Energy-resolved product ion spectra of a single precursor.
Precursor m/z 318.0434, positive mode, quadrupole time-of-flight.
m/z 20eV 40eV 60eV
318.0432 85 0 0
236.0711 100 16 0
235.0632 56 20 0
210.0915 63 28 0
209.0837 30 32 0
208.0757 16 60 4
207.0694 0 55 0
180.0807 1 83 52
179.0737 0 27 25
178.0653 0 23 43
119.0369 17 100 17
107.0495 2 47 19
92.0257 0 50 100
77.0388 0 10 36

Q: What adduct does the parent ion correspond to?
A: [M+H-NH3]+
Q: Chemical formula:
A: C15H14N2O5S
Q: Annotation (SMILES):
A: Cc1ccc(C(=O)O)cc1S(=O)(=O)Nc1ccccc1C(N)=O
